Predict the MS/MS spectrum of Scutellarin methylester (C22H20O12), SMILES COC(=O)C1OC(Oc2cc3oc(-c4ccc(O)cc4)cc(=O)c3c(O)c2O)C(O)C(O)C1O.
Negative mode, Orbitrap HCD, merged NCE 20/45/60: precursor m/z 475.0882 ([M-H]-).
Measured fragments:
above 30% of base peak: 284.0329 [C15H8O6-]. 5-30%: 136.9881 [C6HO4-], 212.0483, 285.0405 [C15H9O6-], 475.0877 [C22H19O12-]. below 5%: 65.0031 [C4HO-], 200.0482, 227.0354, 228.0433, 283.0258 [C15H7O6-].
